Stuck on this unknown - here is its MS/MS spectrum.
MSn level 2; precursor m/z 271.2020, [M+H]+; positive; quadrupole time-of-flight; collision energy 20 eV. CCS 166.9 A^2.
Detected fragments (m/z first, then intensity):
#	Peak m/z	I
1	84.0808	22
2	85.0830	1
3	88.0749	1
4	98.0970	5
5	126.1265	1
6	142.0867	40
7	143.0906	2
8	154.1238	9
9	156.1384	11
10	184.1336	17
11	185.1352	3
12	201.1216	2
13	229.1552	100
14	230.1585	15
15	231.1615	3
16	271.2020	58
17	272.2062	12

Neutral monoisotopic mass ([M+H]+): 271.2020 - 1.0073 = 270.1947 Da
The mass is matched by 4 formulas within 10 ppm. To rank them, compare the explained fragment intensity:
C14H26N2O3 +1.4 ppm, 83%
C12H23FN6 -7.8 ppm, 12%
C7H23FN8O2 +7.1 ppm, 1%
C14H26F4 -8.7 ppm, 0%
No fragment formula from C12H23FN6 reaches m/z 142.0867, yet C14H26N2O3 explains it as C7H12NO2+.
Final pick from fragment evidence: C14H26N2O3, at +1.4 ppm, RDBE 3.
Candidate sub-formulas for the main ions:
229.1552 C11H21N2O3+, loss of propene (C3H6)
184.1336 C10H18NO2+, loss of morpholine (C4H9NO)
156.1384 C9H18NO+, loss of C5H9NO2
154.1238 C9H16NO+, loss of C5H11NO2
142.0867 C7H12NO2+, loss of C7H15NO
98.0970 C6H12N+, loss of C8H15NO3
84.0808 C5H10N+, loss of C9H17NO3
Identified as CC(C)OCC(=O)N1CCC(N2CCOCC2)C1C (molecular formula C14H26N2O3).
